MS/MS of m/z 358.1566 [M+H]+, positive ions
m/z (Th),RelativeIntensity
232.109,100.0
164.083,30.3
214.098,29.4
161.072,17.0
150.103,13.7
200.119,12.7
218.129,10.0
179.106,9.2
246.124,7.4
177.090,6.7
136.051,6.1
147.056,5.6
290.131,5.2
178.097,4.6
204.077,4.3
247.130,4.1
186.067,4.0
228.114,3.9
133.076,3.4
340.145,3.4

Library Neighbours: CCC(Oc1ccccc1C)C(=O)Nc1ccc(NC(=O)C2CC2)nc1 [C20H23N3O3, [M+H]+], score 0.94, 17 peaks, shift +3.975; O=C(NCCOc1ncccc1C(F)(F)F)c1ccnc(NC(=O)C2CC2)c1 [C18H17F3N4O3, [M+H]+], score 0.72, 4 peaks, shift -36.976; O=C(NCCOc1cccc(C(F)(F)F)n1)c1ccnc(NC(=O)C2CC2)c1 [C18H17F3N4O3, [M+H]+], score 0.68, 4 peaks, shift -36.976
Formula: C19H20FN3O3
Precursor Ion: C19H21FN3O3+
Fragments: 340.145 C19H19FN3O2+; 290.131 C15H17FN3O2+; 246.124 C13H16N3O2+; 218.129 C12H16N3O+; 204.077 C10H10N3O2+; 178.097 C9H12N3O+; 136.051 C6H6N3O+; 133.076 C8H9N2+
Neutral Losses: H2O (water) to 340.145
Groups: amide, benzene ring, pyridine, aryl fluoride
Smiles: N(C(=O)C1CC1)c1ccc(NC(=O)C(CC)Oc2ccccc2F)cn1
Instrument: Bruker timsTOF Pro 2
Collision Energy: 40 eV
Ccs: 192.0
